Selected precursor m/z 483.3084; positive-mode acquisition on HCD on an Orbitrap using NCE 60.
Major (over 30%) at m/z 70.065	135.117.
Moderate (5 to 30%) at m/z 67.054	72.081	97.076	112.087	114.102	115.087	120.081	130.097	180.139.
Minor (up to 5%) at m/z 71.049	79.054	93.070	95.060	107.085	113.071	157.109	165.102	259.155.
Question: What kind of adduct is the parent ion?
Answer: [M+H]+
Question: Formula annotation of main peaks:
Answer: 135.117 C10H15+; 120.081 C8H10N+; 114.102 C5H12N3+; 112.087 C5H10N3+; 70.065 C4H8N+
Question: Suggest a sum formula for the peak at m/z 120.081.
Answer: C8H10N+
Question: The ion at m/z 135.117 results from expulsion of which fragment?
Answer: C16H24N6O3
Question: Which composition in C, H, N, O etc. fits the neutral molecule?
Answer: C26H38N6O3
Question: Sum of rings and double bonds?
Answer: 11
Question: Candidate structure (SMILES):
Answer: NC(=O)C(Cc1ccccc1)NC(=O)C(CCCN=C(N)N)NC(=O)C12CC3CC(CC(C3)C1)C2
